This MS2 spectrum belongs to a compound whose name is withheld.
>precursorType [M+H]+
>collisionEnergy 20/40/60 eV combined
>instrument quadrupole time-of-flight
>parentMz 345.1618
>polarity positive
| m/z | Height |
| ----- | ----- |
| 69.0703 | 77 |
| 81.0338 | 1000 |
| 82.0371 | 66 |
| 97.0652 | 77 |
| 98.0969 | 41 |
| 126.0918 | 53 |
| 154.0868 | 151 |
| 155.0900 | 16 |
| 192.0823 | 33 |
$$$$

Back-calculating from [M+H]+, 345.1618 - 1.0073 yields a neutral mass of 344.1545 Da.
Mass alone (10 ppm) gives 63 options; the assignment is C19H21FN2O3, error +2.6 ppm, RDBE 10.
The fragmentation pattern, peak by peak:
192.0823 C11H11FNO+, loss of C8H11NO2
154.0868 C8H12NO2+, loss of C11H10FNO
126.0918 C7H12NO+, loss of C12H10FNO2
98.0969 C6H12N+, loss of C13H10FNO3
97.0652 C6H9O+, loss of C13H13FN2O2
81.0338 C5H5O+, loss of C14H17FN2O2
69.0703 C5H9+, loss of C14H13FN2O3
Which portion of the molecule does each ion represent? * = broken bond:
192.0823 *N(Cc1ccco1)c1ccc(F)cc1
154.0868 *C(=O)CNC(=O)C1CCCC1
126.0918 *CNC(=O)C1CCCC1
97.0652 *C(=O)C1CCCC1
Best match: 2-(cyclopentylformamido)-N-(4-fluorophenyl)-N-[(furan-2-yl)methyl]acetamide (C19H21FN2O3), SMILES O=C(NCC(=O)N(Cc1ccco1)c1ccc(F)cc1)C1CCCC1
